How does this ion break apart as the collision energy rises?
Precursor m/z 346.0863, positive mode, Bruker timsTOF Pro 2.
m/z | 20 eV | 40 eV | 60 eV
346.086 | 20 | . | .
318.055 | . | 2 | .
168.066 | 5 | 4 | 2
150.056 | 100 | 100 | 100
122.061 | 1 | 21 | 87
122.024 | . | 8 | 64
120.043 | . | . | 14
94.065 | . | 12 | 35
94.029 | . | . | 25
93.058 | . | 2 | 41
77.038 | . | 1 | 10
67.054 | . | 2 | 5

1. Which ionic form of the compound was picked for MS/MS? [M+H]+
2. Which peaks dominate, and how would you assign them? 122.061 C7H8NO+; 120.043 C7H6NO+; 94.065 C6H8N+; 94.029 C5H4NO+; 93.058 C6H7N+
3. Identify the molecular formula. C16H15N3O4S
4. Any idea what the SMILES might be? CS(=O)(=O)c1ccc(-c2noc(-c3coc(C4CCC4)n3)n2)cc1
